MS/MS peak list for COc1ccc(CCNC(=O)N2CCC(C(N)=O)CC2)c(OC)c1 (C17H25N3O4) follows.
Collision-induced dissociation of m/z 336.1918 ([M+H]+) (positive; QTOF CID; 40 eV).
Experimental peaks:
84.081 284
94.066 46
105.070 60
110.061 89
112.076 1000
127.087 75
129.103 96
165.091 342
Ion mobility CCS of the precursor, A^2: 178.6
